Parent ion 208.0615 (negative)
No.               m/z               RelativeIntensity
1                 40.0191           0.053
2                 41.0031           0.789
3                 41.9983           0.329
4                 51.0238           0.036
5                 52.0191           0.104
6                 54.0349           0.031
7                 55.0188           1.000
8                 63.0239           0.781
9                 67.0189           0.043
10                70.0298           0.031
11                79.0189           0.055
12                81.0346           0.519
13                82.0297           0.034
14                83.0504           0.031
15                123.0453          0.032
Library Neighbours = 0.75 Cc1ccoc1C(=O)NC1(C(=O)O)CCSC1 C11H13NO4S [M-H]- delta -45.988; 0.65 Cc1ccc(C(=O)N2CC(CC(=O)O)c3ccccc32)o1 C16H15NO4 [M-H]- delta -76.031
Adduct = [M-H]-
Candidate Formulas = C10H11NO4 (-0.2 ppm), C8H13F2NOS (+0.9 ppm), C5H12ClN5O2 (+3.9 ppm)
Formula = C10H11NO4
Fragments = 81.0346 C5H5O-; 79.0189 C5H3O-; 63.0239 C5H3-; 55.0188 C3H3O-; 52.0191 C3H2N-; 41.9983 CNO-; 41.0031 C2HO-; 40.0191 C2H2N-
Smiles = Cc1ccoc1C(=O)NC1(C(=O)O)CC1
Instrument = Orbitrap ID-X
Collision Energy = NCE 60%
